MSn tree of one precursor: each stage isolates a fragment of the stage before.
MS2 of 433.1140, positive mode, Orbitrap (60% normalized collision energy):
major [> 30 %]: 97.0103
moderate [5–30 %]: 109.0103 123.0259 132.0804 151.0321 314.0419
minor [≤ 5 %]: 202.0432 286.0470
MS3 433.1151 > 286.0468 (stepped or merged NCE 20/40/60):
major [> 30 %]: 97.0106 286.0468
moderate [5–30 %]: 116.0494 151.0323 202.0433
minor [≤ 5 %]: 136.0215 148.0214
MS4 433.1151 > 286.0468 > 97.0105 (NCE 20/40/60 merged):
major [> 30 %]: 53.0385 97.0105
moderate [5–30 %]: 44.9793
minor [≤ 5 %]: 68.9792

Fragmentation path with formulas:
C23H21N4OS2+ -(C9H9NO)-> C14H12N3S2+ -(C9H7N3S)-> C5H5S+
So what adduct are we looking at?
[M+H]+
Q: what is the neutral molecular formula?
C23H20N4OS2
What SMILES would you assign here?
O=C(CSc1nnc(Cc2cccs2)n1-c1ccccc1)N1CCc2ccccc21
